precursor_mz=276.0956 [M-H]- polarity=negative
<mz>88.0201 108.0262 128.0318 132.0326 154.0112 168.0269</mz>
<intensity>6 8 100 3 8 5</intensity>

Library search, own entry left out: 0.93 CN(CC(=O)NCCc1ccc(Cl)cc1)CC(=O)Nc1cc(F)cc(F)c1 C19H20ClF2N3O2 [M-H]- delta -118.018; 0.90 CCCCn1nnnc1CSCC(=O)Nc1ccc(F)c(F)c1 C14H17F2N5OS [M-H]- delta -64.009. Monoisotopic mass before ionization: 277.1027. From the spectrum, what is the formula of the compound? C14H13F2N3O. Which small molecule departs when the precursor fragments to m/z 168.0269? C6H8N2. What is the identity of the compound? N-(3,5-difluorophenyl)-2-[methyl(pyridin-2-yl)amino]acetamide. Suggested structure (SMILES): c1(F)cc(F)cc(NC(=O)CN(C)c2ccccn2)c1. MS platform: Bruker timsTOF Pro 2. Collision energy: 40 eV. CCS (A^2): 162.5.
